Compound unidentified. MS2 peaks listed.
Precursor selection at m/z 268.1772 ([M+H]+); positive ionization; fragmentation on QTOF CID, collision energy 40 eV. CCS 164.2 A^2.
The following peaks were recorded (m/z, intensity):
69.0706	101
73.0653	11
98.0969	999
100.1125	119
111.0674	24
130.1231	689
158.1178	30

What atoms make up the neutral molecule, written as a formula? C12H21N5O2
What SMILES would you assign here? COC(=O)C(NCc1nnnn1C1CC1)C(C)(C)C
